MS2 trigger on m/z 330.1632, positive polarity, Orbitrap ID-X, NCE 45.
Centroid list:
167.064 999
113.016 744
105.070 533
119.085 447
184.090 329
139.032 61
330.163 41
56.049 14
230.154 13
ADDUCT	[M+H]+
NEUTRAL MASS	329.1562
PRECURSOR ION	C18H24N3OS+
FRAGMENTS	184.090 C8H14N3S+; 167.064 C8H11N2S+; 119.085 C9H11+; 113.016 C4H5N2S+; 105.070 C8H9+
FORMULA	C18H23N3OS
RDBE	9
GROUPS	amide; aniline nitrogen; benzene ring; piperidine; thiazole
SMILES	C(CC(=O)NC1CCN(c2nccs2)CC1)c1ccccc1C
